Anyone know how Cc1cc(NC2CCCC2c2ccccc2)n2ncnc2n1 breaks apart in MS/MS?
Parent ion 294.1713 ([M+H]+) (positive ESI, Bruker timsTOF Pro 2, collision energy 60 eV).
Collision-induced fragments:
65.039,3|67.029,4|91.054,100|108.056,7|109.051,48|150.078,12
Collision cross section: 166.6
